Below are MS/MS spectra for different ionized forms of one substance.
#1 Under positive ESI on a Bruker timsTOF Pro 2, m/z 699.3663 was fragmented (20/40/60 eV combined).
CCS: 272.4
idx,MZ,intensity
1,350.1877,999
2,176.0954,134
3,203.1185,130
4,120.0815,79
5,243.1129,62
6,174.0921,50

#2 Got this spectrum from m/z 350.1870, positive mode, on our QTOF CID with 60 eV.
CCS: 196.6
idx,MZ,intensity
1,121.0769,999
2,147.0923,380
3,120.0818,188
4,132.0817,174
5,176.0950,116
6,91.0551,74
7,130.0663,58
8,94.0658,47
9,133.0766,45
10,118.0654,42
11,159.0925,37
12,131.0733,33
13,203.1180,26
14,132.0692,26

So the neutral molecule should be 349.1795 from 699.3663 as [2M+H]+, 349.1797 from 350.1870 as [M+H]+.
Formula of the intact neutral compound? C21H23N3O2. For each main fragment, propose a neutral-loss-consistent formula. from the [2M+H]+ precursor, 350.1877 C21H24N3O2+; 243.1129 C14H15N2O2+; 203.1185 C12H15N2O+; 174.0921 C11H12NO+; 120.0815 C8H10N+. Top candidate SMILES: Cc1ccc(N2CCC(Nc3ccc4c(c3)CCCC(=O)N4)C2=O)cc1.
